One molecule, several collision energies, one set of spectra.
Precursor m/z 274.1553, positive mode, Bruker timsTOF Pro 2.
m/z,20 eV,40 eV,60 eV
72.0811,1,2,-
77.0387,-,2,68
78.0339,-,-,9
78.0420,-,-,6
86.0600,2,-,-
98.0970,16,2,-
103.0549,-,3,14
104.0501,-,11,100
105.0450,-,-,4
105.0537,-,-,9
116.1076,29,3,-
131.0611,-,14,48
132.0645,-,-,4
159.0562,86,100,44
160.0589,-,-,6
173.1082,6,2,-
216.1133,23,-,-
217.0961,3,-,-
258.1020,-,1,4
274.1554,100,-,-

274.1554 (C15H20N3O2+) is most intense at low collision energy but is overtaken by 104.0501 (C7H6N+) at high collision energy.
{"adduct": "[M+H]+", "fragments": "216.1133 C12H14N3O+; 159.0562 C9H7N2O+; 131.0611 C8H7N2+; 116.1076 C6H14NO+; 104.0501 C7H6N+; 98.0970 C6H12N+; 77.0387 C6H5+", "formula": "C15H19N3O2", "smiles": "Cc1cccc2c(C(=O)N3CCCOC(C)C3)n[nH]c12", "name": "7-methyl-3-(2-methyl-1,4-oxazepane-4-carbonyl)-1H-indazole"}
